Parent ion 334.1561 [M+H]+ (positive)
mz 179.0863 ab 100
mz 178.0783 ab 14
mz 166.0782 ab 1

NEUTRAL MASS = 333.1477
FORMULA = C20H19N3O2
SMILES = c12ccccc1CN(C(=O)NCc1cc(C)on1)Cc1ccccc1-2
INSTRUMENT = Bruker timsTOF Pro 2
COLLISION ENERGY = 40 eV
CCS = 182.1
